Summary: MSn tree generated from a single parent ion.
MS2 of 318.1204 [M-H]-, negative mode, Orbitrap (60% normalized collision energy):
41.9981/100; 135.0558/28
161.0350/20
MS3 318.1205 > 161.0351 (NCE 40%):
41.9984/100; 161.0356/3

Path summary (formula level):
C14H16N5O4- -(C6H11N3O2)-> C8H5N2O2-
1. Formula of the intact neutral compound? C14H17N5O4
2. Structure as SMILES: NC(=O)NC(=O)c1cccc(NC(=O)CN2CCCNC2=O)c1
